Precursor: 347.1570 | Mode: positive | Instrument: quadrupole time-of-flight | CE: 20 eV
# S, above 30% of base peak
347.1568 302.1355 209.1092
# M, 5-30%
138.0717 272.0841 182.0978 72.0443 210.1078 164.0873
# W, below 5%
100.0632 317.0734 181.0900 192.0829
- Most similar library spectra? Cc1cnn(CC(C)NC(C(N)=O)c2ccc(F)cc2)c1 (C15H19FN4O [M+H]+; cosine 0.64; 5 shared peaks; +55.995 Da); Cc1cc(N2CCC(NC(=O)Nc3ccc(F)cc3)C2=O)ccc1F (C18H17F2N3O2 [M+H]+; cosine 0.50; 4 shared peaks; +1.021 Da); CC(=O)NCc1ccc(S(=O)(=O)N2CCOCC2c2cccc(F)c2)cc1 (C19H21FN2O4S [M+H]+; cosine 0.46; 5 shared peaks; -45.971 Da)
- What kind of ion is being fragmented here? [M+H]+
- Formulas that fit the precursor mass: C19H20F2N2O2 (+1.3 ppm), C14H18N8O3 (-1.3 ppm), C14H21ClF2N6 (+3.7 ppm), C11H25ClF2N6S (-6.0 ppm), C14H18F4N6 (-9.2 ppm); 67 CHNOPSFCl formulas within 10 ppm
- Neutral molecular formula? C19H20F2N2O2
- Peak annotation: 302.1355 C18H18F2NO+, 182.0978 C10H13FNO+, 164.0873 C10H11FN+, 138.0717 C8H9FN+, 100.0632 C4H8N2O+, 72.0443 C3H6NO+
- SMILES: NC(=O)C(Cc1ccc(F)cc1)N1CCOC(c2cccc(F)c2)C1
- Proper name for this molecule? 3-(4-fluorophenyl)-2-[2-(3-fluorophenyl)morpholin-4-yl]propanamide
